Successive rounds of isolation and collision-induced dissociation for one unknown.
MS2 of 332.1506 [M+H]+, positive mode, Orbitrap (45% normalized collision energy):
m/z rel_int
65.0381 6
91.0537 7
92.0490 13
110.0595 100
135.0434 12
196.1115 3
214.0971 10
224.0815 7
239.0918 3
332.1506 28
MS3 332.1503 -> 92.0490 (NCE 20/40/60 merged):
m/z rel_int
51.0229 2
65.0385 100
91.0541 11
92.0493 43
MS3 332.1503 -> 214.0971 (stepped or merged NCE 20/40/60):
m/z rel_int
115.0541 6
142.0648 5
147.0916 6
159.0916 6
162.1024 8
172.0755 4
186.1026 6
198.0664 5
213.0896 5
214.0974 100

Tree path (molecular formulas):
C19H18N5O+ -(C13H12N4O)-> C6H6N+
{"formula": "C19H17N5O", "smiles": "Cc1ccc(-n2ncc3c(=O)n(Cc4ccccn4)cnc32)c(C)c1"}
